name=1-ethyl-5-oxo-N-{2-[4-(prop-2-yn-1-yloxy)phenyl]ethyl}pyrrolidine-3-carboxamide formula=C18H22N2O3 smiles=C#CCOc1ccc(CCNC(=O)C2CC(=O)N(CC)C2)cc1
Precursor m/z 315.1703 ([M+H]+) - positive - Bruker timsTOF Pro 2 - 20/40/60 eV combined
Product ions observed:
84.0452:3[C4H6NO+] 91.0550:15[C7H7+] 103.0549:2[C8H7+] 112.0767:6[C6H10NO+] 115.0549:7[C9H7+] 116.0625:7[C9H8+] 120.0578:8[C8H8O+] 121.0651:6[C8H9O+] 129.0704:4[C10H9+] 131.0860:3[C10H11+] 141.0704:2[C11H9+] 144.0576:4[C10H8O+] 159.0813:40[C11H11O+] 176.1077:2[C11H14NO+] 258.1130:44[C15H16NO3+] 315.1709:100[C18H23N2O3+]
